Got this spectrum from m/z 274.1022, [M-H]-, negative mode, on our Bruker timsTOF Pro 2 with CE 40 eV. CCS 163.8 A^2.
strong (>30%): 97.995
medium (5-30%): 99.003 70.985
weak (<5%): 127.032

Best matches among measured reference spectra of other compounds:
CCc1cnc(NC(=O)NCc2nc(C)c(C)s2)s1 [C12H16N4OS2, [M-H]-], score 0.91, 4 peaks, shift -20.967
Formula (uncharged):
C14H17N3OS
Which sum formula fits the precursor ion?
C14H16N3OS-
Structure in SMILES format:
CC(Sc1ncc[nH]1)C(=O)NC(C)c1ccccc1
